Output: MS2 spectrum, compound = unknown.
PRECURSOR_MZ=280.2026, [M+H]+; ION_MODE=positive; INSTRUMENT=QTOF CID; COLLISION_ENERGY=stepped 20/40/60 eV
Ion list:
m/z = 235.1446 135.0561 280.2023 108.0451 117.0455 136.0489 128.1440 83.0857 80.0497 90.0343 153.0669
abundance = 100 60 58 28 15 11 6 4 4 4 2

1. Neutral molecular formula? C15H25N3O2
2. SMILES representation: Cc1cc(O)nc(C(=O)NC(CC(C)C)CN(C)C)c1
